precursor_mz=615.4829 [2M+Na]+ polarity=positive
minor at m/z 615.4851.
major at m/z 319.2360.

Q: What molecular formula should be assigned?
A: C17H32N2O2
Q: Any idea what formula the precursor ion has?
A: C34H64N4NaO4+
Q: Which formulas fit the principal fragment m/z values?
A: 319.2360 C17H32N2NaO2+
Q: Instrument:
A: Bruker timsTOF Pro 2
Q: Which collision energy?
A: 20 eV
Q: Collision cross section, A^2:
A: 255.4
